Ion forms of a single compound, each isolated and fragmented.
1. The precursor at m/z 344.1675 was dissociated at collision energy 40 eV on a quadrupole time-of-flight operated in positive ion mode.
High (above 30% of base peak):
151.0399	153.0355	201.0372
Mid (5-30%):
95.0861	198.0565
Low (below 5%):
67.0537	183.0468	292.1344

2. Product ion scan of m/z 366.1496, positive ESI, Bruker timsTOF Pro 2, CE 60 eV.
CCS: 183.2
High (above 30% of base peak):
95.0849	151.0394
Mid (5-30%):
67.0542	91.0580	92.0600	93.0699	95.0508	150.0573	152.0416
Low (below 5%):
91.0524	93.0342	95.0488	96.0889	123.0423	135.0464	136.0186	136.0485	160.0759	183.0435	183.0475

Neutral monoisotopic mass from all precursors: 343.1602 from 344.1675 as [M+H]+; 343.1604 from 366.1496 as [M+Na]+.
- Anyone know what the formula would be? C17H23F2NO4
- Peak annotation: from the [M+H]+ precursor, 201.0372 C9H7F2O3+; 198.0565 C9H9FNO3+; 95.0861 C7H11+
- Give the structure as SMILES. COc1ccc(C(=O)NCC2(OC)CCCCC2)c(OC(F)F)c1
